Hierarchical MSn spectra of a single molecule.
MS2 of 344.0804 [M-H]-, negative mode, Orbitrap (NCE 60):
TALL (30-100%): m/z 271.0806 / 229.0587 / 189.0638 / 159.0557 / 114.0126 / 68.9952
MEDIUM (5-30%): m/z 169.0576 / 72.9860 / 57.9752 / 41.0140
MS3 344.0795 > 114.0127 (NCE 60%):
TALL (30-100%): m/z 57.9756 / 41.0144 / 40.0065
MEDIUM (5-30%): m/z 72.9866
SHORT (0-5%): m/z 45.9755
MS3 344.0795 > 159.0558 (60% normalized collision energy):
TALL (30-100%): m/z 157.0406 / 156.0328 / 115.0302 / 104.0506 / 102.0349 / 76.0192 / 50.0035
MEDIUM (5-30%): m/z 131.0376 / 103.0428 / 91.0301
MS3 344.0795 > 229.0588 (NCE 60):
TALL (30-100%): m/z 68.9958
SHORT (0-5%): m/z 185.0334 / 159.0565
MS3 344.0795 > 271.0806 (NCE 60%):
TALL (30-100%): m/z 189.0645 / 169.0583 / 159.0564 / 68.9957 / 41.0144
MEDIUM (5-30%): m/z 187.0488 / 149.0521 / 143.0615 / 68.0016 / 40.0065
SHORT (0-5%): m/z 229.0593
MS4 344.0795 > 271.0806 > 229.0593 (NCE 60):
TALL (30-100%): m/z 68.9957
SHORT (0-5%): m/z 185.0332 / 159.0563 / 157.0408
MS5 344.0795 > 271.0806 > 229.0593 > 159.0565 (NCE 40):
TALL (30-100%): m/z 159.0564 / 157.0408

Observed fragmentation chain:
C13H13F3N5OS- -(C10H9F3N2O)-> C3H4N3S-
C13H13F3N5OS- -(C4H6F3N3S)-> C9H7N2O-
formula: C13H14F3N5OS
smiles: c1(C(F)(F)F)nn(CC(=O)Nc2nnc(C)s2)c2c1CCCC2
